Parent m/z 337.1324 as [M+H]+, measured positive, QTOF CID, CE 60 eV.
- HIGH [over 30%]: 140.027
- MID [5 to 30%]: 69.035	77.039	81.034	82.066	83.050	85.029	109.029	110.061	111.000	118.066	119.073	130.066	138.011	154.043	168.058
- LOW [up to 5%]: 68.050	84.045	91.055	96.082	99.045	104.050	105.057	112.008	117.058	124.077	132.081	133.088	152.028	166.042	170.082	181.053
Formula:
C17H21ClN2O3
Molecular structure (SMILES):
c1ccc(N2CCCN(C(=O)CC3COC(=O)C3)CC2)c(Cl)c1
